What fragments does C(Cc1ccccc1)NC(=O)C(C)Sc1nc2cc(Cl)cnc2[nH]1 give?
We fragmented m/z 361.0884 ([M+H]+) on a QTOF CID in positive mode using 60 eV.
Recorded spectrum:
large (>30%) | 105.0702 [C8H9+], 154.0174 [C6H5ClN3+]
medium (5-30%) | 77.0387 [C6H5+], 79.0543 [C6H7+], 91.0541 [C7H7+], 103.0544 [C8H7+], 118.0403 [C6H4N3+], 127.0061, 168.0326, 169.9830, 185.9892 [C6H5ClN3S+], 212.0052 [C8H7ClN3S+]
small (<5%) | 128.0137, 131.0858, 178.0173, 184.9847
CCS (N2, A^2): 184.7
